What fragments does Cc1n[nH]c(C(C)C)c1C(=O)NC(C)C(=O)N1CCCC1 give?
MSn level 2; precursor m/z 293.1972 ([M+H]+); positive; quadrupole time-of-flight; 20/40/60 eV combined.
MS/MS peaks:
INTENSE (>30%) | 151.087 [C8H11N2O+]
MODERATE (5-30%) | 109.040 [C5H5N2O+],123.056 [C6H7N2O+],123.092 [C7H11N2+],194.129 [C10H16N3O+],222.125 [C11H16N3O2+],293.198 [C15H25N4O2+]
FAINT (<5%) | 72.081 [C4H10N+],83.061 [C4H7N2+],95.061 [C5H7N2+],108.068 [C6H8N2+],133.077 [C8H9N2+],135.056 [C7H7N2O+],136.063 [C7H8N2O+],143.118 [C7H15N2O+]
